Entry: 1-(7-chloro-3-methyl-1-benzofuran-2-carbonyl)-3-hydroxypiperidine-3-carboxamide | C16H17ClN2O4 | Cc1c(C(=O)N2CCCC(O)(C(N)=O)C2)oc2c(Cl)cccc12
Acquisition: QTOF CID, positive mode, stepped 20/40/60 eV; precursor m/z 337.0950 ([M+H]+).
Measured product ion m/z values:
101.0392 Th, 0.08 C8H5+
102.0470 Th, 0.09 C8H6+
126.0557 Th, 0.06 C6H8NO2+
137.0161 Th, 0.15 C8H6Cl+
143.0825 Th, 0.07 C6H11N2O2+
193.0062 Th, 1.00 C10H6ClO2+
292.0741 Th, 0.38 C15H15ClNO3+
337.0956 Th, 0.26 C16H18ClN2O4+
Ion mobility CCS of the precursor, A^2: 174.7
